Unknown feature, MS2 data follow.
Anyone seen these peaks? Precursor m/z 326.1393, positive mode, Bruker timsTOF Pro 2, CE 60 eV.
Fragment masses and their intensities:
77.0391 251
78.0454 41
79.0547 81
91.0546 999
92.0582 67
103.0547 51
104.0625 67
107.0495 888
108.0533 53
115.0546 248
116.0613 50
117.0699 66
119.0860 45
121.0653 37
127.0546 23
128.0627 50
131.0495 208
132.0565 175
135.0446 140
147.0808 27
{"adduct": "[M+H]+", "formula": "C19H19NO4", "smiles": "COc1ccccc1C1(C(=O)NCc2ccc(C(=O)O)cc2)CC1"}
